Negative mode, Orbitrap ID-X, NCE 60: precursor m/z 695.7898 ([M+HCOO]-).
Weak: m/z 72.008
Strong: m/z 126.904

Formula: C15H12I3NO4
Class: Amino acids, peptides, and analogues
Np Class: Amino acids and Peptides / Small peptides
Smiles: NC(Cc1cc(I)c(Oc2ccc(O)c(I)c2)c(I)c1)C(=O)O
Name: liothyronine
Reported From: Homo sapiens
